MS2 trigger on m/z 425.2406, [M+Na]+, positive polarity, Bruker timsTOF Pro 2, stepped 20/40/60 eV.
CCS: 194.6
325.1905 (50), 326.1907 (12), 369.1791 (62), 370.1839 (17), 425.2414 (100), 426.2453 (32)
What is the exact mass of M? 402.2519. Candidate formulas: C23H34N2O4 (-1.2 ppm), C19H30N8O2 (+5.5 ppm), C16H36F2N4O3S (+9.3 ppm); 45 CHNOPSFCl formulas within 10 ppm. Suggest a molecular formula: C23H34N2O4. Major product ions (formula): 369.1791 C19H26N2NaO4+, 325.1905 C20H25N2O2+. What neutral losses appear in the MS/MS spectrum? C4H8 (butene) to 369.1791. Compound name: tert-butyl N-{2-[1-(3,4-dihydro-2H-1-benzopyran-4-carbonyl)piperidin-4-yl]ethyl}-N-methylcarbamate. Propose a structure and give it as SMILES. CN(CCC1CCN(C(=O)C2CCOc3ccccc32)CC1)C(=O)OC(C)(C)C.
